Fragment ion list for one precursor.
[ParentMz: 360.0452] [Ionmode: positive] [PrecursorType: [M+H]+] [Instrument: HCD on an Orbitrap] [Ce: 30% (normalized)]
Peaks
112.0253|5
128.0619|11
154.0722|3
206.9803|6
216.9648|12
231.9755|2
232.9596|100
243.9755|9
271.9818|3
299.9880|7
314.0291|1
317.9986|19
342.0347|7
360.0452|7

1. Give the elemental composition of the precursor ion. C15H15BrN5O+
2. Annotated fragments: 317.9986 C12H9BrN5O+; 232.9596 C11H6BrO+; 216.9648 C11H6Br+
3. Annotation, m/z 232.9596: C11H6BrO+
4. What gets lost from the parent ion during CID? C3H6 (propene) to 317.9986
5. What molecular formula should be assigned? C15H14BrN5O
6. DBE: 11
7. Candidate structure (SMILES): CCCn1nnc(NC(=O)c2cccc3c(Br)cccc23)n1
8. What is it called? 5-bromo-N-(2-propyl-2H-tetraazol-5-yl)-1-naphthamide
